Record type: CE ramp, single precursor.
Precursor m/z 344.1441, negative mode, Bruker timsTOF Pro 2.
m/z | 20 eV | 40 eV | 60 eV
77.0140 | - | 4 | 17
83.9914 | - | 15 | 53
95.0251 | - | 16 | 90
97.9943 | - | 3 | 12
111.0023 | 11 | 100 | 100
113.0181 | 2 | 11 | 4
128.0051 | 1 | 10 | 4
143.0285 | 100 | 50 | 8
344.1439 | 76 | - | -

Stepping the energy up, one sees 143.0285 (C5H7N2OS-) lose its lead to 111.0023 (C4H3N2S-).
Question: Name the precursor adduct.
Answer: [M-H]-
Question: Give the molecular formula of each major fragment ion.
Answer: 143.0285 C5H7N2OS-; 113.0181 C4H5N2S-; 111.0023 C4H3N2S-; 97.9943 C3H2N2S-; 83.9914 C3H2NS-
Question: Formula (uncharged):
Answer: C18H23N3O2S
Question: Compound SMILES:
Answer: c1cccc2c1CCC(CNC(=O)Nc1nc(COC)cs1)CC2
